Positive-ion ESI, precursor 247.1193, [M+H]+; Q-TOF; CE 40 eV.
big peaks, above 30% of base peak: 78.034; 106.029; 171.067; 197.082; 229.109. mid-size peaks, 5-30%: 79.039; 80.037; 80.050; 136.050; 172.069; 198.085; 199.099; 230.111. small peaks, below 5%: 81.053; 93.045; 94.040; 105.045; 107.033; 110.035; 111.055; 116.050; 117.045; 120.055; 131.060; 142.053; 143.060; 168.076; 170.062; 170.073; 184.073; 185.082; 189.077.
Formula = C12H14N4O2
Smiles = COCCn1ccc(NC(=O)c2cccnc2)n1
